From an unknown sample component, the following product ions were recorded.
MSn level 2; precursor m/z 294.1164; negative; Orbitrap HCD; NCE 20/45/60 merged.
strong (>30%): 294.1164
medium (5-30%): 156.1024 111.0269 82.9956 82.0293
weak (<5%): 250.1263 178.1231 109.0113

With [M-H]- as the ion type, we get M = 294.1164 + 1.0073 = 295.1237.
9 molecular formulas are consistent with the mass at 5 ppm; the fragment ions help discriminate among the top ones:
C9H22N5O2PS +1.7 ppm, 100%
C15H21NO3S -1.8 ppm, 100%
C12H19F2NO5 +1.9 ppm, 67%
C8H18FN7O2S +3.4 ppm, 98%
C8H21N7OS2 -4.1 ppm, 95%
Fragment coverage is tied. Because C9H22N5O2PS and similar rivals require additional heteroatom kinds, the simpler C15H21NO3S is chosen (-1.8 ppm; RDBE 6).
Subformula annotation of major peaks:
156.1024 C8H14NO2-, loss of C7H6OS
111.0269 C6H7S-, loss of C9H13NO3
82.9956 C4H3S-, loss of C11H17NO3
82.0293 C4H4NO-, loss of C11H16O2S
The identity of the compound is C1CC(CCC(=O)O)CCN1C(=O)CCc1cccs1, formula C15H21NO3S.
